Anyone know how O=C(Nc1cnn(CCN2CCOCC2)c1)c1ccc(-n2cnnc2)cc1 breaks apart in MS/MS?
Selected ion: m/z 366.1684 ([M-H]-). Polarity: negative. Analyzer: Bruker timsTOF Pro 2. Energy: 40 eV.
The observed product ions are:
# BIG PEAKS [> 30 %]
144.056
# MID-SIZE PEAKS [5–30 %]
366.170; 108.021; 252.077; 265.085; 253.088; 225.065; 117.046
# SMALL PEAKS [≤ 5 %]
198.054; 68.025; 107.024; 211.063; 86.061
Ion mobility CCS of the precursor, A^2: 202.0
